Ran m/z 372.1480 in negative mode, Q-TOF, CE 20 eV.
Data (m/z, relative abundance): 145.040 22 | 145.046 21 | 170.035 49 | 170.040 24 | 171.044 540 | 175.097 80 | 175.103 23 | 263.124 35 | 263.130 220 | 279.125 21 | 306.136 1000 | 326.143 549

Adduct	[M+HCOO]-
Neutral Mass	327.1495
Precursor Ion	C18H19FN5O3-
Fragments	326.143 C17H17FN5O-; 306.136 C17H16N5O-; 263.130 C16H15N4-
Neutral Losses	CH2O2 (formic acid from the adduct) to 326.143
Formula	C17H18FN5O
Rdbe	11
Groups	aniline nitrogen, nitrile, urea, benzene ring, pyridine, aryl fluoride
Name	1-[(4-cyano-2-fluorophenyl)methyl]-3-{[6-(dimethylamino)pyridin-3-yl]methyl}urea
Smiles	CN(C)c1ccc(CNC(=O)NCc2ccc(C#N)cc2F)cn1
